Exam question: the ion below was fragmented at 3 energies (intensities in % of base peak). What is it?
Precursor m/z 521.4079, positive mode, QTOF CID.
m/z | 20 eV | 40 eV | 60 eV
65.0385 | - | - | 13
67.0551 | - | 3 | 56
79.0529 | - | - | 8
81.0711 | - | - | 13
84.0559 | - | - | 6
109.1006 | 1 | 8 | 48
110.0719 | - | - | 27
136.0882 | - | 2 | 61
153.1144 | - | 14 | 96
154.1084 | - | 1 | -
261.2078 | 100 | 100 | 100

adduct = [2M+H]+
fragments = 261.2078 C15H25N4+; 153.1144 C7H13N4+; 136.0882 C7H10N3+; 110.0719 C5H8N3+; 109.1006 C8H13+; 81.0711 C6H9+; 67.0551 C5H7+; 65.0385 C5H5+
formula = C15H24N4
smiles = Cc1nnc2n1CC(NC(C)C1CC1C1CC1)CC2
